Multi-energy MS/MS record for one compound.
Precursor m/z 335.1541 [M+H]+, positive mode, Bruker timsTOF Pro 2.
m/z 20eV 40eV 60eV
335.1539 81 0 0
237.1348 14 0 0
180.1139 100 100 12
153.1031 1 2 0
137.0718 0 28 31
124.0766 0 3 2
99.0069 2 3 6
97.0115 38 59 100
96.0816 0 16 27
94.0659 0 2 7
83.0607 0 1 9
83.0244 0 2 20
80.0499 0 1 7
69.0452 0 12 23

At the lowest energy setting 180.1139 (C9H14N3O+) is the base peak; at the highest, 97.0115 (C5H5S+) is.
1. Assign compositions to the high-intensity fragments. 237.1348 C11H17N4O2+; 180.1139 C9H14N3O+; 137.0718 C7H9N2O+; 97.0115 C5H5S+; 96.0816 C6H10N+; 83.0244 C3H3N2O+; 69.0452 C3H5N2+
2. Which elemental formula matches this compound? C16H22N4O2S
3. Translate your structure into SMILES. Cc1noc(C2CCN(CC(=O)N(C)Cc3cccs3)CC2)n1
